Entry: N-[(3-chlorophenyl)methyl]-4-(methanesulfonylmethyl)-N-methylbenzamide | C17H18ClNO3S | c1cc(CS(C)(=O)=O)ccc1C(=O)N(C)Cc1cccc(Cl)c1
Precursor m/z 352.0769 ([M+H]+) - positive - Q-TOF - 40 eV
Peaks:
mz: 89.039 h: 0.05 assignment: C7H5+
mz: 90.046 h: 0.08 assignment: C7H6+
mz: 91.054 h: 0.12 assignment: C7H7+
mz: 99.001 h: 0.02
mz: 107.049 h: 0.16 assignment: C7H7O+
mz: 118.042 h: 0.34
mz: 120.081 h: 0.31 assignment: C8H10N+
mz: 125.016 h: 1.00 assignment: C7H6Cl+
mz: 131.073 h: 0.08 assignment: C9H9N+
mz: 148.076 h: 0.61 assignment: C9H10NO+
mz: 154.041 h: 0.03 assignment: C8H9ClN+
mz: 197.027 h: 0.04 assignment: C9H9O3S+
mz: 273.091 h: 0.19
CCS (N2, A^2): 182.3
